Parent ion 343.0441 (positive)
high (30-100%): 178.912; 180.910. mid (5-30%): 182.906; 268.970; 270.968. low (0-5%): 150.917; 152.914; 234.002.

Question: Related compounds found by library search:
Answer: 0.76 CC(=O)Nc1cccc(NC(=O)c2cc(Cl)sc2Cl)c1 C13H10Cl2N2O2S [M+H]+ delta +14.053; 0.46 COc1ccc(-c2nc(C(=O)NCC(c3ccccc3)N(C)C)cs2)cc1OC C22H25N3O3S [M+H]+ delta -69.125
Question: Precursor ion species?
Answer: [M+H]+
Question: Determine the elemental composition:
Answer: C15H16Cl2N2OS
Question: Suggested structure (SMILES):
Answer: CC(C)(C)Nc1ccccc1NC(=O)c1cc(Cl)sc1Cl
Question: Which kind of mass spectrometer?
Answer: Bruker timsTOF Pro 2
Question: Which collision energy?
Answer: 40 eV
Question: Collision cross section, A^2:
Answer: 174.5
